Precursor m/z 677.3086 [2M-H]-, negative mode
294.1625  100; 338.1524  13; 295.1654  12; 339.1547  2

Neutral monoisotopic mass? 339.1583. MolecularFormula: C19H21N3O3. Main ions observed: 338.1524 C19H20N3O3-, 294.1625 C18H20N3O-. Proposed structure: O=C(CC1=CCCCC1)NCc1cccc(-n2ccc(C(=O)O)n2)c1. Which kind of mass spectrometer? Bruker timsTOF Pro 2. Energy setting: 40 eV. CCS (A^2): 255.0.
